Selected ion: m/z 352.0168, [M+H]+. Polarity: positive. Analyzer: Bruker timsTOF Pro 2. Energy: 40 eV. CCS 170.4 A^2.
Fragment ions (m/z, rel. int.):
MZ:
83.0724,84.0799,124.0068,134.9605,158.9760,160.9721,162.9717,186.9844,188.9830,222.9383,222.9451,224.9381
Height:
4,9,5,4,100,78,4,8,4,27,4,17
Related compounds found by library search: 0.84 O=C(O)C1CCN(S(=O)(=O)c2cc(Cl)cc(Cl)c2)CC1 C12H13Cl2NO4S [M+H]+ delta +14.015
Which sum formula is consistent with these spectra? C13H15Cl2NO4S
Identify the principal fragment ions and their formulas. 222.9383 C7H5Cl2O2S+; 158.9760 C7H5Cl2+; 84.0799 C5H10N+
Substructure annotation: carboxylic acid, sulfonamide, benzene ring, piperidine, aryl chloride
Resolved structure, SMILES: Cc1cc(Cl)c(Cl)cc1S(=O)(=O)N1CCC(C(=O)O)CC1
